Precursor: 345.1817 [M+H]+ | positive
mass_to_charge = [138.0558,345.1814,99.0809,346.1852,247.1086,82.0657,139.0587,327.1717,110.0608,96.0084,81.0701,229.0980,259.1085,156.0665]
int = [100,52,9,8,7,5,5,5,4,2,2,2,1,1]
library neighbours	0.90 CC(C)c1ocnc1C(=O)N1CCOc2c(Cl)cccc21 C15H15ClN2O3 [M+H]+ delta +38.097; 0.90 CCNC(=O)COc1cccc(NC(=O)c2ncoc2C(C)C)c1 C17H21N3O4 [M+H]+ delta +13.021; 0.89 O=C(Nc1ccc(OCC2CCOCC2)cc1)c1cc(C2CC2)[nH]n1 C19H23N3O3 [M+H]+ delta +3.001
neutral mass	344.1736
candidate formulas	C16H31ClF2OS (-2.3 ppm), C19H24N2O4 (+2.4 ppm), C17H21FN6O (-4.8 ppm), C19H24F4O (-5.5 ppm), C17H23F3N2O2 (+9.5 ppm); 52 CHNOPSFCl formulas within 10 ppm
formula	C19H24N2O4
fragments	327.1717 C19H23N2O3+, 247.1086 C13H15N2O3+, 138.0558 C7H8NO2+, 99.0809 C6H11O+, 82.0657 C5H8N+
smiles	C1COCCC1COc1ccc(NC(=O)c2ncoc2C(C)C)cc1
instrument	Bruker timsTOF Pro 2
collision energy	stepped 20/40/60 eV
ccs	196.3
